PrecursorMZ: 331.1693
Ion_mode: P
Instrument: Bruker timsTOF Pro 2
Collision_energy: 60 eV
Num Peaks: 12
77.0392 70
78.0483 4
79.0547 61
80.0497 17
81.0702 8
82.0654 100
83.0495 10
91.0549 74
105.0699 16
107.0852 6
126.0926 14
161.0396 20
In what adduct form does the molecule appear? [M+H]+. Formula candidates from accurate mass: C15H26N2O4S (+2.1 ppm), C17H28Cl2N2 (-2.8 ppm), C16H27O5P (+7.3 ppm); 46 CHNOPSFCl formulas within 10 ppm. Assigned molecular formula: C15H26N2O4S. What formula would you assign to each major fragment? 91.0549 C7H7+, 82.0654 C5H8N+, 77.0392 C6H5+. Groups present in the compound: amide, sulfonamide, piperidine. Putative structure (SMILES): NC(=O)CC1CCN(S(=O)(=O)CC2CCC(C3CC3)O2)CC1.
